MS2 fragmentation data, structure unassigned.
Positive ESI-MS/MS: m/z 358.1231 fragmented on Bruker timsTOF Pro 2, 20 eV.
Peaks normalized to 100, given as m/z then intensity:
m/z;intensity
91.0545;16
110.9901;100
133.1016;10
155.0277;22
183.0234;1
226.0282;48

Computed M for [M+H]+: 358.1231 - 1.0073 = 357.1158
Accurate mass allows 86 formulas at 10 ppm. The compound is C18H19N3O3S (+3.1 ppm, 11 rings plus double bonds).
Can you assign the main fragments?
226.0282 C8H8N3O3S+, loss of C10H12
155.0277 C6H7N2OS+, loss of C12H13NO2
133.1016 C10H13+, loss of C8H7N3O3S
91.0545 C7H7+, loss of C11H13N3O3S; benzyl/tropylium
The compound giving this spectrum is 2-[2-oxo-5-(thiophen-2-yl)-2,3-dihydro-1,3,4-oxadiazol-3-yl]-N-(1-phenylbutyl)acetamide, C18H19N3O3S, SMILES CCCC(NC(=O)Cn1nc(-c2cccs2)oc1=O)c1ccccc1.
